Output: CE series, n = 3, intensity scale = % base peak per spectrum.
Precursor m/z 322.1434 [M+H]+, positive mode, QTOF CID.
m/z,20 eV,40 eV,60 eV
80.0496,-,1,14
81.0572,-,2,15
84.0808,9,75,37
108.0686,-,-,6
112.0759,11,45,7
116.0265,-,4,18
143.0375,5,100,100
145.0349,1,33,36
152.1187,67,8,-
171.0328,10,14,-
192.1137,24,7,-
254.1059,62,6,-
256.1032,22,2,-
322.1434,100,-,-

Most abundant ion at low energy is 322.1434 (C15H21ClN5O+); at high energy it is 143.0375 (C6H8ClN2+).
Q: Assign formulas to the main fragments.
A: 254.1059 C12H17ClN3O+, 192.1137 C10H14N3O+, 171.0328 C7H8ClN2O+, 152.1187 C8H14N3+, 143.0375 C6H8ClN2+, 112.0759 C6H10NO+, 84.0808 C5H10N+, 81.0572 C5H7N+
Q: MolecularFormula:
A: C15H20ClN5O
Q: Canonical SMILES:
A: Cc1nn(CC(=O)N2CCCC2Cn2cccn2)c(C)c1Cl
Q: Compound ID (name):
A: 2-(4-chloro-3,5-dimethyl-1H-pyrazol-1-yl)-1-{2-[(1H-pyrazol-1-yl)methyl]pyrrolidin-1-yl}ethan-1-one
